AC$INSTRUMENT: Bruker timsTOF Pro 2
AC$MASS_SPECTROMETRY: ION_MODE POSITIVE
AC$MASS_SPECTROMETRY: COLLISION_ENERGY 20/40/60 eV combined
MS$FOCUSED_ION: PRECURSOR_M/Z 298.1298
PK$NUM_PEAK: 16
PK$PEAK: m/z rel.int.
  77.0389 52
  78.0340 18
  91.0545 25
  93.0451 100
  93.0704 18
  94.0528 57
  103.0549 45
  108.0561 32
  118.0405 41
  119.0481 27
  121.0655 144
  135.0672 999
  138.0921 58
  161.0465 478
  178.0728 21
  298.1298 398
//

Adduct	[M+H]+
Neutral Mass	297.1226
Formula	C15H15N5O2
Precursor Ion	C15H16N5O2+
Fragments	161.0465 C7H5N4O+; 135.0672 C6H7N4+; 121.0655 C8H9O+
Diagnostic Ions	91.0545 = benzyl/tropylium, 77.0389 = phenyl
Rdbe	11
Smiles	O=C(NCCc1cccc(O)c1)Nc1nc2ccccn2n1
Name	1-[2-(3-hydroxyphenyl)ethyl]-3-{[1,2,4]triazolo[1,5-a]pyridin-2-yl}urea
